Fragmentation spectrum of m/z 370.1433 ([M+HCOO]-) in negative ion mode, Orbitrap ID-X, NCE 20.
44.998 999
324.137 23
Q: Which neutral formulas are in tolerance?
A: C13H25FNO5P (-1.0 ppm), C15H23N3O3S (-2.8 ppm), C15H20FN3O4 (+4.0 ppm), C15H20F5NO (-4.3 ppm), C12H25Cl2N5O (+4.6 ppm); 18 CHNOPSFCl formulas within 5 ppm
Q: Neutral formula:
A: C15H23N3O3S
Q: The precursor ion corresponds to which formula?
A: C16H24N3O5S-
Q: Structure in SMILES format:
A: CS(=O)(=O)N1CCC(CNC(=O)NCc2ccccc2)CC1
